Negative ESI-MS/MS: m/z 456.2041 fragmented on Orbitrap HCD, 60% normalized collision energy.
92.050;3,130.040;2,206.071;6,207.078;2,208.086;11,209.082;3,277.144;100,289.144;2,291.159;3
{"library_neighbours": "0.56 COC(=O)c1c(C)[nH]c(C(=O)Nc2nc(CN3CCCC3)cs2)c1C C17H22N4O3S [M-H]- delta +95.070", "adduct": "[M+HCOO]-", "candidate_formulas": "C25H25N5O (0.0 ppm), C14H27F6N5O2 (-2.4 ppm), C16H30F5NO5 (+3.6 ppm); 37 CHNOPSFCl formulas within 5 ppm", "formula": "C25H25N5O", "rdbe": "16", "class": "Substituted pyrroles", "name": "N-PHENYL-2-[7-PHENYL-4-(PIPERIDIN-1-YL)-5H-PYRROLO[3,2-D]PYRIMIDIN-5-YL]ACETAMIDE", "smiles": "O=C(Cn1cc(-c2ccccc2)c2ncnc(N3CCCCC3)c21)Nc1ccccc1"}
